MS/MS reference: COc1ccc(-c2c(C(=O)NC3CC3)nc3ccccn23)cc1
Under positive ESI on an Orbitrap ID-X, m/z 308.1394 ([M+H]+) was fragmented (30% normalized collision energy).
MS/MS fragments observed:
strong (>30%): 269.092
medium (5-30%): 91.054 [C7H7+] 251.082 [C15H11N2O2+]
weak (<5%): 213.102 308.139 [C18H18N3O2+]
